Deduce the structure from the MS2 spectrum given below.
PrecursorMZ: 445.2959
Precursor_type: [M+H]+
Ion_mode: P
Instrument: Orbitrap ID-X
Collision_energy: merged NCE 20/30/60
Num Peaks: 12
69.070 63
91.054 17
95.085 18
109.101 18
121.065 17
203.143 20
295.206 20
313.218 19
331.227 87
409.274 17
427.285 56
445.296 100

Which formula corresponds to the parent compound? C27H40O5
What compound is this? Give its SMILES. CC1CCC2(OC1)OC1CC3C4CCC5CC(O)C(O)CC5(C)C4=CC(=O)C3(C)C1C2C
What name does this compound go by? 9(11)-Dehydromanogenin
